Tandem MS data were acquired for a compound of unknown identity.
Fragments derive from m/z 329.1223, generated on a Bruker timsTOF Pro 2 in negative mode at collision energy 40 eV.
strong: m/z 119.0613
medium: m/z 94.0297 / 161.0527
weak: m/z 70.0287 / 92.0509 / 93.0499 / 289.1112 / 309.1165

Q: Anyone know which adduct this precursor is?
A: [M-H]-
Q: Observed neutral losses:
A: FH (hydrogen fluoride) to 309.1165
Q: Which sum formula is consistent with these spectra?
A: C14H17F3N4O2
Q: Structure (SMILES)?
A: O=C1CN(C(=O)C2CCCc3[nH]ncc32)CCN1CC(F)(F)F
